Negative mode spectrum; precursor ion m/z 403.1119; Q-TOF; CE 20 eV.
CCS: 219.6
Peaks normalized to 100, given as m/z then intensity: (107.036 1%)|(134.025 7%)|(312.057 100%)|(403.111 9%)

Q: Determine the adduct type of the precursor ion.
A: [M-H]-
Q: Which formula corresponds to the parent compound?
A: C23H20N2O3S
Q: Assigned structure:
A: O=C(CN1C(=O)CSc2ccccc21)Nc1ccc(OCc2ccccc2)cc1
